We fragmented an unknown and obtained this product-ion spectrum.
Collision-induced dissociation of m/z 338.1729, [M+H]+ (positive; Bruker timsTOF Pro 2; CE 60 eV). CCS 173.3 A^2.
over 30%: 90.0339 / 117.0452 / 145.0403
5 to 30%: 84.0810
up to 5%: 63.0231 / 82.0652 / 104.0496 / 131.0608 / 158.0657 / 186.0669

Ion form [M+H]+; neutral M computed as 338.1729 - 1.0073 = 337.1656.
Mass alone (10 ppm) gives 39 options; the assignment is C17H19N7O, error +1.5 ppm, RDBE 12.
Fragment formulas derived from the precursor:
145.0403 C8H5N2O+, loss of C9H15N5
131.0608 C8H7N2+, loss of C9H13N5O
117.0452 C7H5N2+, loss of C10H15N5O
90.0339 C6H4N+, loss of C11H16N6O
84.0810 C5H10N+, loss of C12H10N6O
Fragment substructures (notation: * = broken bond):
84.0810 *CC1CCCN1*
Confirmed: Cc1cnn(CC2CCCN2C(=O)c2ccccc2-n2cnnn2)c1 (C17H19N7O).
